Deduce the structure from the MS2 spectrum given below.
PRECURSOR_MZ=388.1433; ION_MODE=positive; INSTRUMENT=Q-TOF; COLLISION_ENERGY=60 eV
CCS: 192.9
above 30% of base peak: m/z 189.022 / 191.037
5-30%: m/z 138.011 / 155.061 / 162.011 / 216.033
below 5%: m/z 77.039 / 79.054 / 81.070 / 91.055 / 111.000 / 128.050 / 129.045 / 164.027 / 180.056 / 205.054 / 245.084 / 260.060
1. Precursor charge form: [M+H]+
2. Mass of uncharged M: 387.1350
3. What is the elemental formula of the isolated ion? C20H23ClN3O3+
4. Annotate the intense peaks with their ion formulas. 260.060 C13H11ClN3O+, 216.033 C11H7ClN3+, 191.037 C10H8ClN2+, 189.022 C10H6ClN2+, 155.061 C10H7N2+, 111.000 C6H4Cl+, 79.054 C6H7+, 77.039 C6H5+
5. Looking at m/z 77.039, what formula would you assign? C6H5+
6. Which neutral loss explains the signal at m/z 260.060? C7H12O2
7. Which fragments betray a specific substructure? 77.039 = phenyl
8. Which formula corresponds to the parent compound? C20H22ClN3O3
9. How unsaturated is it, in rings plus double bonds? 11
10. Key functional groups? amide, benzene ring, pyrimidine, aryl chloride
11. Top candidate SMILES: O=C(c1ccnc(-c2ccc(Cl)cc2)n1)N1CCOCC2(CCOCC2)C1
